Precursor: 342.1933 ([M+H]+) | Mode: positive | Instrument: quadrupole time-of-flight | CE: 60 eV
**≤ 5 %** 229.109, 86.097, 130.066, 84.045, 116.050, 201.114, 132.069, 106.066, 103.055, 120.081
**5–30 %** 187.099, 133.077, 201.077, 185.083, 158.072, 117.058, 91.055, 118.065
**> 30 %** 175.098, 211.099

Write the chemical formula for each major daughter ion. 229.109 C12H13N4O+; 211.099 C12H11N4+; 201.077 C10H9N4O+; 187.099 C10H11N4+; 185.083 C10H9N4+; 175.098 C9H11N4+; 158.072 C9H8N3+; 91.055 C7H7+
Loss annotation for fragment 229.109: C6H11NO
Predicted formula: C18H23N5O2
What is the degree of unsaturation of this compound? 10
Write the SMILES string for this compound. Cc1ccc(-c2nnc(NC(=O)C3CC(=O)N(CC(C)C)C3)[nH]2)cc1
